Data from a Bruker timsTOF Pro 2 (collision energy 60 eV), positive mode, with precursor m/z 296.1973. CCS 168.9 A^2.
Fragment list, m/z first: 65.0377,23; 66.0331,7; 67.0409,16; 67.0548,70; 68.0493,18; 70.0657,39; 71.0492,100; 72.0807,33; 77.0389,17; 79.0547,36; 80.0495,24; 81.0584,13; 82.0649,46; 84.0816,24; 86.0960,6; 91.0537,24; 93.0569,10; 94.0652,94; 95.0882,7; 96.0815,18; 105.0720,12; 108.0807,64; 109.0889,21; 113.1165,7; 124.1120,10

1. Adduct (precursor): [M+H]+
2. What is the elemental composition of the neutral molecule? C15H25N3O3
3. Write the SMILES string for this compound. CC1(C)CN(C(=O)NCC2(CC#N)CC2)CC(CCO)O1
